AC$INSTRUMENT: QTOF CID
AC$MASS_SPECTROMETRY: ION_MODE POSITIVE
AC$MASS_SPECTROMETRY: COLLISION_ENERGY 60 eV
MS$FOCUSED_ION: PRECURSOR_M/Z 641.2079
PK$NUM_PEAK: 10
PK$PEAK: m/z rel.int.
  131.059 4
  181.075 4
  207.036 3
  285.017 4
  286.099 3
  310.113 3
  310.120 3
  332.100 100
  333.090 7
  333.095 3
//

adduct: [2M+Na]+
formula: C15H14F3N3O
smiles: n1c(C(=O)N2CCCC(C(F)(F)F)C2)cnc2ccccc12
name: 2-[3-(trifluoromethyl)piperidine-1-carbonyl]quinoxaline
